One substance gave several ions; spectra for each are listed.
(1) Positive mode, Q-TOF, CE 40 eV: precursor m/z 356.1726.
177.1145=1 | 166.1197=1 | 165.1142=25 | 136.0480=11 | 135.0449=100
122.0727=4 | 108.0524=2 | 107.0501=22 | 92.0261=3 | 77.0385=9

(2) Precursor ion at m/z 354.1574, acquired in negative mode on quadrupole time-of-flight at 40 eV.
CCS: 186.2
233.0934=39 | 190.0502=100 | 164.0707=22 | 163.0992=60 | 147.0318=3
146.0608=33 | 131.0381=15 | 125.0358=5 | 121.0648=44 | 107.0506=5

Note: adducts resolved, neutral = 355.1653 from 356.1726 as [M+H]+; 355.1647 from 354.1574 as [M-H]-.
Which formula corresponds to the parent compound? C18H21N5O3
Assign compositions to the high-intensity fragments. from the [M+H]+ precursor, 165.1142 C8H13N4+; 135.0449 C8H7O2+; 122.0727 C6H8N3+; 107.0501 C7H7O+; 77.0385 C6H5+
SMILES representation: COc1cccc(C(=O)NCC(=O)N2CCn3c(nnc3C3CC3)C2)c1
